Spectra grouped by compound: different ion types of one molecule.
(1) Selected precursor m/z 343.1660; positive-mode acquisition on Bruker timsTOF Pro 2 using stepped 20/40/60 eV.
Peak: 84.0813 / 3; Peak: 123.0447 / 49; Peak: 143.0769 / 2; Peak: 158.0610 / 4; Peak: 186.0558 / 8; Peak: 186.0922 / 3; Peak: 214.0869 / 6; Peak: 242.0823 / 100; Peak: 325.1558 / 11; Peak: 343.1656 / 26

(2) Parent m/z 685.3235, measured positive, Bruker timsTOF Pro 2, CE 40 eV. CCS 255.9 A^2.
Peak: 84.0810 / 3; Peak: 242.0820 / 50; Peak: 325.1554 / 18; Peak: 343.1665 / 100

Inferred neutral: 342.1587 from 343.1660 as [M+H]+, 342.1581 from 685.3235 as [2M+H]+
1. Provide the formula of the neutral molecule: C19H22N2O4
2. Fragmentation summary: from the [M+H]+ precursor, 325.1558 C19H21N2O3+, 242.0823 C14H12NO3+, 214.0869 C13H12NO2+, 186.0558 C11H8NO2+, 123.0447 C7H7O2+
3. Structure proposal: CCc1ccc(C(=O)Nc2cccc(C(=O)N3CCCC(O)C3)c2)o1
4. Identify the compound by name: 5-ethyl-N-[3-(3-hydroxypiperidine-1-carbonyl)phenyl]furan-2-carboxamide
